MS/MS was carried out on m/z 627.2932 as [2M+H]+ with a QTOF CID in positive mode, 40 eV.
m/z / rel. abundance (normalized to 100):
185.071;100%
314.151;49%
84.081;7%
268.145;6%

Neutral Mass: 313.1426
Formula: C17H19N3O3
Fragments: 314.151 C17H20N3O3+; 268.145 C16H18N3O+; 185.071 C11H9N2O+; 84.081 C5H10N+
Smiles: Cc1cc(C(=O)N2CCCC2(C)C(=O)O)ccc1-n1cccn1
